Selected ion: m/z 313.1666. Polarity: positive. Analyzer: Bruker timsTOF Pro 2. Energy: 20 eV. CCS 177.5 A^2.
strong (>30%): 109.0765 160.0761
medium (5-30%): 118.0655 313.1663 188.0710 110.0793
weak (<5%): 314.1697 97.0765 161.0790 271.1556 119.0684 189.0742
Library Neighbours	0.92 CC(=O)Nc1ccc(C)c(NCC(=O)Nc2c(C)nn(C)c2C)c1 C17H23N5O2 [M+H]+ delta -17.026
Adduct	[M+H]+
Neutral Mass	312.1586
Formula	C17H20N4O2
Fragments	188.0710 C11H10NO2+; 160.0761 C10H10NO+; 118.0655 C8H8N+; 109.0765 C6H9N2+; 97.0765 C5H9N2+
Groups	amide, benzene ring, pyrazole
Smiles	CC(=O)N1c2ccccc2CC1C(=O)NCc1cc(C)nn1C
